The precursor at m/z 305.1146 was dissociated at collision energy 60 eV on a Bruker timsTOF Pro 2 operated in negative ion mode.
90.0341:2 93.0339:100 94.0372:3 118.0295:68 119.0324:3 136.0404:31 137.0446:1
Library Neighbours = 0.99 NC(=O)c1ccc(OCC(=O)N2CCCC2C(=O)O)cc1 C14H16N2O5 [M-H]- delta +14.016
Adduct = [M-H]-
Neutral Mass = 306.1216
Candidate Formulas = C15H18N2O5 (+1.0 ppm), C11H22F3O4P (+3.6 ppm), C13H15FN6O2 (-7.1 ppm); 39 CHNOPSFCl formulas within 10 ppm
Formula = C15H18N2O5
Fragments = 136.0404 C7H6NO2-, 118.0295 C7H4NO-, 93.0339 C6H5O-
Groups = carboxylic acid; amide; benzene ring; pyrrolidine
Smiles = NC(=O)c1ccc(OCCC(=O)N2CCCC2C(=O)O)cc1
